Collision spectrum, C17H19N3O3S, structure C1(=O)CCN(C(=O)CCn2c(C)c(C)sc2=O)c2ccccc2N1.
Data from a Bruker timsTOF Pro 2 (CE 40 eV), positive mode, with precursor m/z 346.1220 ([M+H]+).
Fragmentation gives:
130.0326 : 100 = C5H8NOS+
142.0327 : 38 = C6H8NOS+
145.0764 : 36 = C9H9N2+
114.0378 : 32 = C5H8NS+
184.0433 : 24 = C8H10NO2S+
217.0980 : 11 = C12H13N2O2+
163.0868 : 5 = C9H11N2O+
175.0869 : 4 = C10H11N2O+
157.0764 : 3 = C10H9N2+
121.0769 : 3 = C7H9N2+
87.0271 : 3
133.0764 : 3 = C8H9N2+
